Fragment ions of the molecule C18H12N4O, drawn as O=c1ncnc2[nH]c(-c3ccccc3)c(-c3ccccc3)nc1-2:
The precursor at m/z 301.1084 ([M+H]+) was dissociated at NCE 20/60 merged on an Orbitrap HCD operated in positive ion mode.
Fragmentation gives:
> [104.0495] 8
> [153.0447] 5
> [165.0701] 4
> [170.0715] 5
> [192.0809] 3
> [195.0666] 5 "C11H7N4+"
> [204.0810] 8
> [219.0921] 5
> [223.0618] 7 "C12H7N4O+"
> [246.1029] 5
> [273.1141] 3 "C17H13N4+"
> [301.1084] 100 "C18H13N4O+"
